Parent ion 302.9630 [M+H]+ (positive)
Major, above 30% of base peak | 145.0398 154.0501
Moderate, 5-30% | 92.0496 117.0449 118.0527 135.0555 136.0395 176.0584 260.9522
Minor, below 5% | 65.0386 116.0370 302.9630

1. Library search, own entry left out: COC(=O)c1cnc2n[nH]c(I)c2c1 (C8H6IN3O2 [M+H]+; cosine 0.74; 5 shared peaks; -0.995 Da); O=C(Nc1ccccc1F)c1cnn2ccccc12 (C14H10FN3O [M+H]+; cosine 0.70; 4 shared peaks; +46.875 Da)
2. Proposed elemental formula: C9H7IN2O2
3. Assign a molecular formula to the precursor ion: C9H8IN2O2+
4. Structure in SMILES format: COC(=O)c1ccc2ncc(I)n2c1
5. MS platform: Orbitrap ID-X
6. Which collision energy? 60% (normalized)
